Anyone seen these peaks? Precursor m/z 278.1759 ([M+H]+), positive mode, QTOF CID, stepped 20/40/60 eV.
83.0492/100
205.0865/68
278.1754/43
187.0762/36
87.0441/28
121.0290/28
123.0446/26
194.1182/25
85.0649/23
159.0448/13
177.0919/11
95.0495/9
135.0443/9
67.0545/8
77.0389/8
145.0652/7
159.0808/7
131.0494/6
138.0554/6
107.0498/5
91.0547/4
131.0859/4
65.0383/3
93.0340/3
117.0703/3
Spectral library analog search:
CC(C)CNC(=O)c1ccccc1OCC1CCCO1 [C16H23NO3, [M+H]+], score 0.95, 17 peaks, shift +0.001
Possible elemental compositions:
C9H23N7OS (+0.5 ppm), C16H23NO3 (+3.0 ppm), C14H20FN5 (-6.0 ppm); 9 CHNOPSFCl formulas within 10 ppm
Formula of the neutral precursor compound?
C16H23NO3
Any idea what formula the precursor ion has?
C16H24NO3+
Structure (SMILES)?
CCC(C)NC(=O)c1ccccc1OCC1CCCO1
